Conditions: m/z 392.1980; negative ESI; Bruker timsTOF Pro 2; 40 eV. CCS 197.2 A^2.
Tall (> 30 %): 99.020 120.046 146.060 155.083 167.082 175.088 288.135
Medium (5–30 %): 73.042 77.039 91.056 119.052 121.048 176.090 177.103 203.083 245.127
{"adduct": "[M-H]-", "formula": "C23H27N3O3", "smiles": "CC1(C(=O)NCC(=O)NCCc2ccccc2)CCCN1C(=O)c1ccccc1", "name": "2-[(1-benzoyl-2-methylpyrrolidin-2-yl)formamido]-N-(2-phenylethyl)acetamide"}
